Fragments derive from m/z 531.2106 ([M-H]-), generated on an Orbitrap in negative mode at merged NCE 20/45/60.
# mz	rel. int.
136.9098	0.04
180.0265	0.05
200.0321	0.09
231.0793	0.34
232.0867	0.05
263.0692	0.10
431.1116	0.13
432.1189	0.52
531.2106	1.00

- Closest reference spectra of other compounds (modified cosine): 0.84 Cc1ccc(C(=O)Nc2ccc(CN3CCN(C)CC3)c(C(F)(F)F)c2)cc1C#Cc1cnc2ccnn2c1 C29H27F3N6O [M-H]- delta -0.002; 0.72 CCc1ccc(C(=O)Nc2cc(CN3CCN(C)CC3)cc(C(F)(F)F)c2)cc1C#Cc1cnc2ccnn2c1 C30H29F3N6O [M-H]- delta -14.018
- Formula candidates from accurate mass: C29H33ClN6S (+0.5 ppm), C29H27F3N6O (-3.7 ppm), C20H32F4N4O8 (+4.2 ppm), C21H29ClF4N10 (-4.2 ppm); 206 CHNOPSFCl formulas within 5 ppm
- What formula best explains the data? C29H27F3N6O
- The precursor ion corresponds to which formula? C29H26F3N6O-
- Structural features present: amide; tertiary amine; benzene ring; pyridine; piperazine; pyrazole; trifluoromethyl
- Which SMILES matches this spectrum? c1c(C#Cc2cc(C(=O)Nc3ccc(CN4CCN(C)CC4)c(C(F)(F)F)c3)ccc2C)cnc2[nH]ncc12
